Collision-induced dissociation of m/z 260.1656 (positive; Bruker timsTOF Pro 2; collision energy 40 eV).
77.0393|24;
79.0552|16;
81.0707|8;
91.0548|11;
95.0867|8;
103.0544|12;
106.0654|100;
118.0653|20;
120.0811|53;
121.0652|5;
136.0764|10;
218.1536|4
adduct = [M+H-H2O]+
formula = C16H23NO3
fragments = 120.0811 C8H10N+, 106.0654 C7H8N+, 77.0393 C6H5+
diagnostic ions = 91.0548 = benzyl/tropylium; 77.0393 = phenyl
smiles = O=C(CC1(O)CCCCC1)Nc1ccc(CCO)cc1
